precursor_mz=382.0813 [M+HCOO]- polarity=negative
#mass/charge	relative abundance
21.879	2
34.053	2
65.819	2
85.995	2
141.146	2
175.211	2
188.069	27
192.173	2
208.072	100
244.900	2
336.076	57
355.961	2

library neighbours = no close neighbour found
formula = C15H16ClN3O4
fragments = 336.076 C15H15ClN3O4-; 208.072 C9H10N3O3-
neutral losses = CH2O2 (formic acid from the adduct) to 336.076
rdbe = 9
groups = amide; alcohol; benzene ring; pyrrolidine; aryl chloride
smiles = CC(=O)N1CC(O)CC1c1nc(COc2ccc(Cl)cc2)no1
instrument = Bruker timsTOF Pro 2
collision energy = 20/40/60 eV combined
ccs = 190.7
